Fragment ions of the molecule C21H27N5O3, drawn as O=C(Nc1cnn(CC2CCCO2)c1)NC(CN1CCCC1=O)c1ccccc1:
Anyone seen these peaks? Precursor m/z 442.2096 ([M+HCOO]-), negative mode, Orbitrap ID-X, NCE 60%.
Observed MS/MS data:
strong (>30%): 44.998
medium (5-30%): 84.045 [C4H6NO-] 108.020 [C4H2N3O-] 118.066 [C8H8N-]
